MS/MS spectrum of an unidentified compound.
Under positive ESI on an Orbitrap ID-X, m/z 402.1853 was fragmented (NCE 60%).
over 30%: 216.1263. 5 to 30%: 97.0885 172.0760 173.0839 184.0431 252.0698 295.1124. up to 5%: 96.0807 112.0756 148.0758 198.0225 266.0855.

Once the [M+H]+ adduct is accounted for, M = 402.1853 - 1.0073 = 401.1780 Da.
Accurate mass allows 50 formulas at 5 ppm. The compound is C21H27N3O3S (+1.8 ppm, 10 rings plus double bonds).
My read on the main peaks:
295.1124 C14H19N2O3S+, loss of C7H9N
252.0698 C12H14NO3S+, loss of C9H14N2
216.1263 C13H16N2O+, loss of C8H12NO2S
184.0431 C8H10NO2S+, loss of C13H18N2O
173.0839 C11H11NO+, loss of C10H17N2O2S
172.0760 C11H10NO+, loss of C10H18N2O2S
97.0885 C6H11N+, loss of C15H17N2O3S
Class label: Carbonyl compounds
Our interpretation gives N-[4-[1-[2-(6-methylpyridin-2-yl)ethyl]piperidine-4-carbonyl]phenyl]methanesulfonamide (C21H27N3O3S): Cc1cccc(CCN2CCC(C(=O)c3ccc(NS(C)(=O)=O)cc3)CC2)n1
